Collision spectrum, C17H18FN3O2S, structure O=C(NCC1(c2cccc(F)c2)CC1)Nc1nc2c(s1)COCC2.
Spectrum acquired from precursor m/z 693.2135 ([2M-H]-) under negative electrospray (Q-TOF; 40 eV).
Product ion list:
<mzs>125.019 316.093 346.103</mzs>
<intensities>22 79 100</intensities>
CCS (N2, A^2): 248.1
